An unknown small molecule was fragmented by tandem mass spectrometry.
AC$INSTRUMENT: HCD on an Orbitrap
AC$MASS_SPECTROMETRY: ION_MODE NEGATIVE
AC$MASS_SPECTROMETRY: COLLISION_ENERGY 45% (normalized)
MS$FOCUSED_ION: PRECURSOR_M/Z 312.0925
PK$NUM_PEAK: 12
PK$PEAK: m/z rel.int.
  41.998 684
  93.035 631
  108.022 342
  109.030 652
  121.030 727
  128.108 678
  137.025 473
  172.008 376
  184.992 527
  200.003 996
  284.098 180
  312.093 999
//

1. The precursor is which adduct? [M-H]-
2. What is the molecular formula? C14H19NO5S
3. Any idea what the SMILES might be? CC(C)C(C)CC(=O)NS(=O)(=O)c1ccc2c(c1)OCO2
